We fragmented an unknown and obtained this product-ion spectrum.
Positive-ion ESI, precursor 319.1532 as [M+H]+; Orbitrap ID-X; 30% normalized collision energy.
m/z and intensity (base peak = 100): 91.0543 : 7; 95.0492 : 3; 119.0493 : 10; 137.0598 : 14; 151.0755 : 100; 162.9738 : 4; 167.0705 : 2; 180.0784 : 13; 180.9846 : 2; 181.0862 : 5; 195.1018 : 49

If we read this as [M+H]+, the neutral should be 319.1532 - 1.0073 = 318.1459 Da.
Considering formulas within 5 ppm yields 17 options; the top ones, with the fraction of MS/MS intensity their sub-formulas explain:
C12H23N4O4P +0.7 ppm, 97%
C16H24F2O2S -1.8 ppm, 97%
C18H22O5 -2.5 ppm, 97%
Coverage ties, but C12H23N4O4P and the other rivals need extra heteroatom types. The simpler C18H22O5 is right (-2.5 ppm; RDBE 8).
Fragment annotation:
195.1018 C11H15O3+, loss of C7H8O2
180.0784 C10H12O3+, loss of C8H11O2
151.0755 C9H11O2+, loss of C9H12O3
137.0598 C8H9O2+, loss of C10H14O3
119.0493 C8H7O+, loss of C10H16O4
Explained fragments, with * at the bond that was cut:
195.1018 *CCc1cc(OC)c(OC)c(OC)c1
180.0784 *Cc1cc(OC)c(OC)c(OC)c1
151.0755 *CCc1ccc(OC)c(O)c1
137.0598 *Cc1ccc(OC)c(O)c1
So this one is Erianin, C18H22O5, with SMILES COc1ccc(CCc2cc(OC)c(OC)c(OC)c2)cc1O.
